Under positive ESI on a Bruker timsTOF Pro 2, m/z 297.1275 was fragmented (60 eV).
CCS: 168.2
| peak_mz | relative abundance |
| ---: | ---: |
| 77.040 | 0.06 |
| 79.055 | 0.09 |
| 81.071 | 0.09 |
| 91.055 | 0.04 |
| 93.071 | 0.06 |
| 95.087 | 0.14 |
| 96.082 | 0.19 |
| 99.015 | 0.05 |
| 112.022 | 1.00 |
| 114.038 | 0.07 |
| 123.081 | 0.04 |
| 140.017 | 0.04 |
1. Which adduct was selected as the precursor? [M+H]+
2. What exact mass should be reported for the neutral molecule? 296.1195
3. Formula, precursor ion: C14H21N2O3S+
4. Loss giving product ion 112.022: C9H15NO3
5. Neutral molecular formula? C14H20N2O3S
6. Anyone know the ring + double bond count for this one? 6
7. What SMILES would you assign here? CCc1ncc(C(=O)N2CCCC(CCC(=O)O)C2)s1
